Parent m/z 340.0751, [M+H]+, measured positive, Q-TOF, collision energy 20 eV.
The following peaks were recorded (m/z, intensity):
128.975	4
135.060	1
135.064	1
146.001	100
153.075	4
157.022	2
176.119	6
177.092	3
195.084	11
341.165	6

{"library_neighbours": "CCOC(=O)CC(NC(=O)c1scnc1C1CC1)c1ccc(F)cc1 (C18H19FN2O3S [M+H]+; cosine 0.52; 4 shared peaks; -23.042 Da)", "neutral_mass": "339.0674", "candidate_formulas": "C16H15ClFNO4 (+1.4 ppm), C10H13N9OS2 (-1.8 ppm), C13H17F3NO2PS (+2.5 ppm), C18H14NO4P (+5.2 ppm), C8H20Cl2FN5O2S (-6.1 ppm); 95 CHNOPSFCl formulas within 10 ppm", "formula": "C16H15ClFNO4", "fragments": "146.001 C5H5ClNO2+", "smiles": "COC(=O)CC(C)(NC(=O)c1ccoc1Cl)c1ccc(F)cc1"}
